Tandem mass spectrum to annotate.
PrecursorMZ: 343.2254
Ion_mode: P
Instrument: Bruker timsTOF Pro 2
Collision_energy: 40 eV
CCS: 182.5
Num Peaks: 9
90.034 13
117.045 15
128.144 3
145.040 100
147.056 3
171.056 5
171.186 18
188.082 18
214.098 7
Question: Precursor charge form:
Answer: [M+H]+
Question: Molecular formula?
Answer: C18H26N6O
Question: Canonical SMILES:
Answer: CC(C)(C)CCN1CCN(C(=O)c2ccccc2-n2cnnn2)CC1
